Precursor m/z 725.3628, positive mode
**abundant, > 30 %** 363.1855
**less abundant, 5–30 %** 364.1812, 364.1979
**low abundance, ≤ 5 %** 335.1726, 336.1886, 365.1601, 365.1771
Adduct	[2M+H]+
Neutral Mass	362.1776
Formula	C18H26N4O2S
Instrument	Bruker timsTOF Pro 2
Collision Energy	20 eV
